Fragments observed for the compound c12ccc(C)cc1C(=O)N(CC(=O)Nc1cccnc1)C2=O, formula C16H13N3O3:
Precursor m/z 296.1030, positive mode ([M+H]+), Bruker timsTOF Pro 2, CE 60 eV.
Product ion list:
ProductMz	Height	annotation
65.039	9
78.034	11	C5H4N+
79.042	9	C5H5N+
89.039	9	C7H5+
90.047	8	C7H6+
91.055	100	C7H7+
95.061	46	C5H7N2+
107.061	22	C6H7N2+
116.050	20	C8H6N+
118.042	25	C6H4N3+
119.049	47	C8H7O+
121.040	7	C6H5N2O+
144.044	10	C9H6NO+
146.061	8	C9H8NO+
147.045	60	C9H7O2+
174.056	60	C10H8NO2+
CCS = 174.1
